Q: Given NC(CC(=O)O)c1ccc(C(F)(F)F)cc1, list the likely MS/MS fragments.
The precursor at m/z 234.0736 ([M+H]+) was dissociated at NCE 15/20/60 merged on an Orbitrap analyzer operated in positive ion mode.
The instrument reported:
strong (>30%): 127.0359 [C7H5F2+] 175.0365
medium (5-30%): 43.0177 [C2H3O+] 234.0733 [C10H11F3NO2+]
weak (<5%): 133.0454 174.0527 [C8H7F3N+] 217.0470 [C10H8F3O2+]
